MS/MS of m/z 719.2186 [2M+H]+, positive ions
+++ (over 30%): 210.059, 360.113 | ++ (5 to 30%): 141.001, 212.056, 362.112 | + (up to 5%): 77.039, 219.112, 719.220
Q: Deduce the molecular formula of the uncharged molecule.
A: C16H17N5O3S
Q: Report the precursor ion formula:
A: C32H35N10O6S2+
Q: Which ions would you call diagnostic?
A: 77.039 = phenyl
Q: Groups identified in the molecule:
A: sulfonamide, benzene ring, pyrrolidine, pyrazole
Q: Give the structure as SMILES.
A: Cc1c[nH]nc1-c1noc(C2CCCN2S(=O)(=O)c2ccccc2)n1
Q: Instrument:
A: Bruker timsTOF Pro 2
Q: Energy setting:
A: 20/40/60 eV combined
Q: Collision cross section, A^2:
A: 268.1
